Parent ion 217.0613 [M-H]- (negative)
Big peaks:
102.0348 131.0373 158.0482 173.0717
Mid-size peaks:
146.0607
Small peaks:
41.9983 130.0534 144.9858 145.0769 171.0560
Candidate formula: C11H10N2O3
Formula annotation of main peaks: 173.0717 C10H9N2O-, 158.0482 C9H6N2O-, 145.0769 C9H9N2-, 130.0534 C8H6N2-
RDBE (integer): 8
Suggested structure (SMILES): Cn1nc(CC(=O)O)c2ccccc2c1=O
MS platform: Orbitrap ID-X, MSn scans merged into one pseudo-MS2
Which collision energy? merged NCE 15/20/40/60
